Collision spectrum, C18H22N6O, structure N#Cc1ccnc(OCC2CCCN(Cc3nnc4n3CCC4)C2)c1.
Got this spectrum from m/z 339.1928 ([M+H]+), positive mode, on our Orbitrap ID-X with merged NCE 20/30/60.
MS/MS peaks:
#mass/charge	Relative intensity
58.0648	580
67.0538	41
80.0491	48
110.0961	251
163.0864	40
219.1606	121
230.1289	999
339.1926	251
